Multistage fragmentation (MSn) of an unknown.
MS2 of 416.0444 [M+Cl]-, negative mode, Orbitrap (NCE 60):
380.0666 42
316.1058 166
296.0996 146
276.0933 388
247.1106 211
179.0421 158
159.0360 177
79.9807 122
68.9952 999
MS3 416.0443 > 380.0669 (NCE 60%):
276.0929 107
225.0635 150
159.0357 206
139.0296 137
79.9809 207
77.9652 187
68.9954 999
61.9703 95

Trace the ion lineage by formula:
C17H14ClF3N3O2S- -(ClH)-> C17H13F3N3O2S-
- Anyone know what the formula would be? C17H14F3N3O2S
- Suggested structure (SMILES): Cc1ccc(-c2cc(C(F)(F)F)nn2-c2ccc(S(N)(=O)=O)cc2)cc1
- Known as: celecoxib
